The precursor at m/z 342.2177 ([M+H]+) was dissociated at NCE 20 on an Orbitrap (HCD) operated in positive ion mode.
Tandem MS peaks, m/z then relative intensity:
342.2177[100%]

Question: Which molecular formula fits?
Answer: C20H27N3O2
Question: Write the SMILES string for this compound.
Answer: CC(C)c1ccc(OCC(=O)N2CCC(c3cncn3C)CC2)cc1
